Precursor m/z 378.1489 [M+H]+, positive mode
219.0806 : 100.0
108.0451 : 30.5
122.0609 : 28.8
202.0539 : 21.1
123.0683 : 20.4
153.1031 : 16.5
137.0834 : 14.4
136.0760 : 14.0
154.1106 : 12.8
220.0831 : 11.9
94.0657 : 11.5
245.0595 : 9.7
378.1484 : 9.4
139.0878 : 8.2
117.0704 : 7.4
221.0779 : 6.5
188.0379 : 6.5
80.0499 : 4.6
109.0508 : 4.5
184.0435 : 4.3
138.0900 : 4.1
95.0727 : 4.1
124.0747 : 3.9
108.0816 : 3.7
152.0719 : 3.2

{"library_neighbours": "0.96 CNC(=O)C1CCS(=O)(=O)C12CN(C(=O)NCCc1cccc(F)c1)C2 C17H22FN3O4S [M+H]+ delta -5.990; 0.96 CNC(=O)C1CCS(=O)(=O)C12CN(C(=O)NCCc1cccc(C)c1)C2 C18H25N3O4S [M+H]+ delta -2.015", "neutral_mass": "377.1409", "candidate_formulas": "C13H26F3N3O2S2 (-0.6 ppm), C18H23N3O4S (+1.8 ppm), C15H27ClF3NO2S (+3.5 ppm), C17H26F2NO2PS (+7.0 ppm); 99 CHNOPSFCl formulas within 10 ppm", "formula": "C18H23N3O4S", "rdbe": "9", "smiles": "CNC(=O)C1CCS(=O)(=O)C12CN(C(=O)NC1Cc3ccccc3C1)C2", "name": "N2-(2,3-dihydro-1H-inden-2-yl)-N8-methyl-5,5-dioxo-5lambda6-thia-2-azaspiro[3.4]octane-2,8-dicarboxamide", "instrument": "Bruker timsTOF Pro 2", "collision_energy": "stepped 20/40/60 eV", "ccs": "189.7"}
